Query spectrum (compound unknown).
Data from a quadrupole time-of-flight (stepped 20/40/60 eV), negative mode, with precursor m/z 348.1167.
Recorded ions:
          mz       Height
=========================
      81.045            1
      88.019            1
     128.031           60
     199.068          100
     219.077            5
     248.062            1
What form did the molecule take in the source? [M-H]-. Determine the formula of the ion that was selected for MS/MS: C17H16F2N3O3-. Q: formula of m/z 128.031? C6H4F2N-. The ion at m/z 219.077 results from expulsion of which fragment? C6H5F2N. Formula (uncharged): C17H17F2N3O3. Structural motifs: amide, methoxy, benzene ring, pyridine, aryl fluoride. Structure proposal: COc1cccc(CC(=O)N(C)CC(=O)Nc2cc(F)cc(F)c2)n1. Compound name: N-(3,5-difluorophenyl)-2-[2-(6-methoxypyridin-2-yl)-N-methylacetamido]acetamide.
